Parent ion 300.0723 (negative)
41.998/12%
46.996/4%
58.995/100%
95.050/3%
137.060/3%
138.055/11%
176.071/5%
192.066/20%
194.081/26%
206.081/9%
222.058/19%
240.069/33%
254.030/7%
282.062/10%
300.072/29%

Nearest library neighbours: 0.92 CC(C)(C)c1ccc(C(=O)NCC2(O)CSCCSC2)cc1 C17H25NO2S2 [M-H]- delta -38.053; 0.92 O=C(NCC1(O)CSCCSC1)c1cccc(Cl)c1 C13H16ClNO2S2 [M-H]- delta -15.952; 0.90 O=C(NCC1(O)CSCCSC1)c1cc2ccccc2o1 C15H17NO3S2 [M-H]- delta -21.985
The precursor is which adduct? [M-H]-
Give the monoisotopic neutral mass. 301.0806
Formula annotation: C13H19NO3S2
Precursor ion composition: C13H18NO3S2-
Please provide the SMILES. Cc1cc(C(=O)NCC2(O)CSCCSC2)c(C)o1
Instrument: Orbitrap ID-X
Which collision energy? NCE 20/30/60 merged
